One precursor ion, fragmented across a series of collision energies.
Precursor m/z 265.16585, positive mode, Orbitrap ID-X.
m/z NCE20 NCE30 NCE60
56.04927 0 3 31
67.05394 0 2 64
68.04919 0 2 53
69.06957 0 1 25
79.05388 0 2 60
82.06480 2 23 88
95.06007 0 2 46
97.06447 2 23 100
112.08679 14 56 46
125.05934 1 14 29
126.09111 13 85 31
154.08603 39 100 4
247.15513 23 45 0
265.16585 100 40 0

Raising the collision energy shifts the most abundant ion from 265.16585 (C13H21N4O2+) to 97.06447 (C6H9O+).
{"adduct": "[M+H]+", "formula": "C13H20N4O2", "smiles": "Cc1c(NC(=O)C23CNCC2CCOC3)cnn1C"}
